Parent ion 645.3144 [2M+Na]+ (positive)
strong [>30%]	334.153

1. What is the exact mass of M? 311.1634
2. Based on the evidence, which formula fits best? C18H21N3O2
3. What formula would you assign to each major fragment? 334.153 C18H21N3NaO2+
4. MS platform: Bruker timsTOF Pro 2
5. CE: 40 eV
6. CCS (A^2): 255.0
